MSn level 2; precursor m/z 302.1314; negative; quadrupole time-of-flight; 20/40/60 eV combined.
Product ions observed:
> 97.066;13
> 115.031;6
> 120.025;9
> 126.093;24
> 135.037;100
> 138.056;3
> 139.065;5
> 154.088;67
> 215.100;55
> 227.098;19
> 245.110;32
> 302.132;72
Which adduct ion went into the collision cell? [M-H]-. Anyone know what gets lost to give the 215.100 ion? C3H5NO2. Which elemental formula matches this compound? C16H18FN3O2. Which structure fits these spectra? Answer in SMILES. CNC(=O)C12CCOCC1CN(c1cccc(F)c1C#N)C2.
